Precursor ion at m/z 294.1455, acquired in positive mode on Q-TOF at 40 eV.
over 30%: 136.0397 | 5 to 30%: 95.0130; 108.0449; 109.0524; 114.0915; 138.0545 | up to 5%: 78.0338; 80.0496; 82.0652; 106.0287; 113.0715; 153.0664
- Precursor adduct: [M+H]+
- Composition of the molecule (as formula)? C14H19N3O4
- Proposed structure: COCC1(C(N)=O)CCCN1C(=O)c1ccc(OC)nc1
